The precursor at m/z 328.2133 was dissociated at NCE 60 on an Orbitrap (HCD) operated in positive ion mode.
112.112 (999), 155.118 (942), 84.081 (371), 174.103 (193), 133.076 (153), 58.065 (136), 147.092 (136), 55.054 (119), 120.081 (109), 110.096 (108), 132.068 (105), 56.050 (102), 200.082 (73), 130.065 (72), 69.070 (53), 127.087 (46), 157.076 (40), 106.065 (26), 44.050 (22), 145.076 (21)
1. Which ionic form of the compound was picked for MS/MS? [M+H]+
2. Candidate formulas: C18H25N5O (+0.3 ppm), C18H33NS2 (+1.8 ppm), C10H29N7O3S (+2.3 ppm), C13H25F4N5 (+4.3 ppm), C16H30N3O2P (-4.7 ppm); 9 CHNOPSFCl formulas within 5 ppm
3. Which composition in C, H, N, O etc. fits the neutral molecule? C18H25N5O
4. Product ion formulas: 174.103 C10H12N3+, 155.118 C8H15N2O+, 112.112 C7H14N+, 110.096 C7H12N+, 84.081 C5H10N+, 58.065 C3H8N+, 56.050 C3H6N+, 55.054 C4H7+
5. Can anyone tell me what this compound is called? 1-(1-ethylpiperidin-4-yl)-3-[1-(2-methylphenyl)-1H-pyrazol-5-yl]urea
6. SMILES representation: Cc1ccccc1-n1nccc1NC(=O)NC1CCN(CC)CC1
